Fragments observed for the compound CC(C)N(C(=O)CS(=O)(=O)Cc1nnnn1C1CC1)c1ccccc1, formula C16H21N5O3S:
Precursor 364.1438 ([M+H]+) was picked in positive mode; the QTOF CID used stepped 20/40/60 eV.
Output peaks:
94.0662 ... 38% (C6H8N+); 95.0616 ... 56%; 120.0454 ... 74% (C7H6NO+)
162.0921 ... 27% (C10H12NO+); 229.0400 ... 57%; 239.0493 ... 32%
322.0984 ... 43% (C13H16N5O3S+); 364.1445 ... 100% (C16H22N5O3S+)
CCS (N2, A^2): 181.7
